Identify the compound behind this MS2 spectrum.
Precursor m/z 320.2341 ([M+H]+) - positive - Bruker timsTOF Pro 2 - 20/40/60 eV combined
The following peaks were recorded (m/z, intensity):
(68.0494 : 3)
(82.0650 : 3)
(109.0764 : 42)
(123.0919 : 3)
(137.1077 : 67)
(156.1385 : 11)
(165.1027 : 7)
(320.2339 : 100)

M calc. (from [M+H]+): 320.2341 - 1.0073 = 319.2268 Da
10 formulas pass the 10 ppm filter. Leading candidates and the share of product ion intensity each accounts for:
C11H29N9S +0.5 ppm, 87%
C18H29N3O2 +2.7 ppm, 100%
C11H26FN9O +7.5 ppm, 95%
The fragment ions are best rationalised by C18H29N3O2 (delta +2.7 ppm, RDBE 6).
Reading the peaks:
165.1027 C9H13N2O+, loss of C9H17NO
156.1385 C9H18NO+, loss of C9H12N2O
137.1077 C8H13N2+, loss of C10H17NO2
123.0919 C7H11N2+, loss of C11H19NO2
109.0764 C6H9N2+, loss of C12H21NO2
Substructures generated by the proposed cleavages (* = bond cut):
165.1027 *C(=O)Cc1c(C)nn(CC)c1C
156.1385 *N1CCC(C2CCOCC2)C1
137.1077 *Cc1c(C)nn(CC)c1C
123.0919 *c1c(C)nn(CC)c1C
Answer: C18H29N3O2, CCn1nc(C)c(CC(=O)N2CCC(C3CCOCC3)C2)c1C
